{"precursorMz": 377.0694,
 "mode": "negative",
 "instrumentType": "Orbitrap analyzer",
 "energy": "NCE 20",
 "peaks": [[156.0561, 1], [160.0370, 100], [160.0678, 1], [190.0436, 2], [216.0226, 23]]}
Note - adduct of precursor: [M-H]-. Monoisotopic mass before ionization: 378.0762. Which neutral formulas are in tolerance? C18H19Cl2F3O (+0.5 ppm), C17H13F3N4OS (+1.2 ppm), C11H15FN6O6S (+2.4 ppm), C22H10F4N2 (-3.5 ppm); 85 CHNOPSFCl formulas within 5 ppm. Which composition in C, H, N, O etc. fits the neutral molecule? C17H13F3N4OS. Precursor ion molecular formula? C17H12F3N4OS-. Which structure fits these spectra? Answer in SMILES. O=C(NCc1nccnc1-c1ccsc1)Nc1ccc(C(F)(F)F)cc1.
